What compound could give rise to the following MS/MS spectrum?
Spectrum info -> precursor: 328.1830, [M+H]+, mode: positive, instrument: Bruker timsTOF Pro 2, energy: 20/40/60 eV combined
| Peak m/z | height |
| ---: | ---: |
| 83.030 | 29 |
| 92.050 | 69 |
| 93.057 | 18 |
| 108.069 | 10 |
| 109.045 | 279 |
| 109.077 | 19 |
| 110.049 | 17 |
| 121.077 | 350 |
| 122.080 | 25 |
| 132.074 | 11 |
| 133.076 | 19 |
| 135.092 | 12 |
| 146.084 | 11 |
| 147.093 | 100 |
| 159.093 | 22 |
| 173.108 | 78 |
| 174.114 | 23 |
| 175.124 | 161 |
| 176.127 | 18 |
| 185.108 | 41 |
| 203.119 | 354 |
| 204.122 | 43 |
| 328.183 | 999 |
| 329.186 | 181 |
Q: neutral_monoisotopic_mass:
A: 327.1747
Q: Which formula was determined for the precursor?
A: C19H23FN3O+
Q: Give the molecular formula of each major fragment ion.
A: 203.119 C12H15N2O+, 185.108 C12H13N2+, 109.045 C7H6F+
Q: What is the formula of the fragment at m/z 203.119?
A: C12H15N2O+
Q: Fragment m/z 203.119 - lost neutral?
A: C7H8FN
Q: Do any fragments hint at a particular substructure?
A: 109.045 = fluorobenzyl
Q: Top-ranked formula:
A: C19H22FN3O
Q: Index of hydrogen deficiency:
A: 10
Q: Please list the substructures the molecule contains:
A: amide, aniline nitrogen, benzene ring, pyridine, piperidine, aryl fluoride
Q: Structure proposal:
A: C1CN(c2cccc(C)n2)CCC1C(=O)NCc1ccc(F)cc1
